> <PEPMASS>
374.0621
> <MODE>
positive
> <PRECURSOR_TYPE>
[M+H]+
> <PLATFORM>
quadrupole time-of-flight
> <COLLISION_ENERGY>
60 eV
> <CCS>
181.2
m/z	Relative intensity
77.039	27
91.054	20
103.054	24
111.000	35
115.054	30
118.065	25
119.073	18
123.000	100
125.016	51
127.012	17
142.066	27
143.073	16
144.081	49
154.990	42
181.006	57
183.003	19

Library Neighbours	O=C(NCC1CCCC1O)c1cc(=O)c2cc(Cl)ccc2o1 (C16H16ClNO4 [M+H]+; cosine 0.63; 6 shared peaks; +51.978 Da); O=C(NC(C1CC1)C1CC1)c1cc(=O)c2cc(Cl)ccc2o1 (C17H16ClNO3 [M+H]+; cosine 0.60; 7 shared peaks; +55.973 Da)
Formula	C19H16ClNO3S
Rdbe	12
Smiles	CSCc1cccc(NC(=O)c2cc(=O)c3cc(Cl)ccc3o2)c1C
